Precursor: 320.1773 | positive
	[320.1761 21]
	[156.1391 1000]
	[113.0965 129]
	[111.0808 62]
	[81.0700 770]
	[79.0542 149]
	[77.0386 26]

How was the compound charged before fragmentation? [M+H]+
Formula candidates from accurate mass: C17H22FN3O2 (+1.3 ppm), C12H22F5N3O (+5.4 ppm), C15H21F4N3 (+9.0 ppm), C14H26FN3O2S (-9.3 ppm); 21 CHNOPSFCl formulas within 10 ppm
Formula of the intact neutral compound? C17H22FN3O2
Structurally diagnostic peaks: 77.0386 = phenyl
Inferred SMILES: COC1CCC(N(C)Cc2nnc(-c3ccc(F)cc3)o2)CC1
Which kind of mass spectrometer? Bruker timsTOF Pro 2
Which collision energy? 20/40/60 eV combined
CCS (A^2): 181.9
